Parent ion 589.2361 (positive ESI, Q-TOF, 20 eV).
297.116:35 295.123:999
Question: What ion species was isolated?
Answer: [2M+H]+
Question: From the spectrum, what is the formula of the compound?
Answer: C13H18N4O2S
